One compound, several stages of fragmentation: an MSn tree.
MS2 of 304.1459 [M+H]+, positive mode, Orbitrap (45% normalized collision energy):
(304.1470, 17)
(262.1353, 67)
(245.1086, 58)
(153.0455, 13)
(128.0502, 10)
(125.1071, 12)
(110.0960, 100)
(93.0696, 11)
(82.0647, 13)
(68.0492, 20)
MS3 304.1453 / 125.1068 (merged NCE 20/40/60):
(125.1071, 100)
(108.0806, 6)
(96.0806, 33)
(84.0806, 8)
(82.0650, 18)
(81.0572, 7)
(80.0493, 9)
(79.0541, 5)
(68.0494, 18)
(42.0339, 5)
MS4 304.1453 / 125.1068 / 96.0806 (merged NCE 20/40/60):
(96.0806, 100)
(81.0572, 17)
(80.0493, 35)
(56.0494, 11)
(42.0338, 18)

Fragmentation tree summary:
C16H19FN3O2+, minus C9H6FNO2 gives C7H13N2+, minus CH3N gives C6H10N+
What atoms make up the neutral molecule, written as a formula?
C16H18FN3O2
Structure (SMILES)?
C12CN(C(C)=O)CC1CC(C)N2c1nc2ccc(F)cc2o1
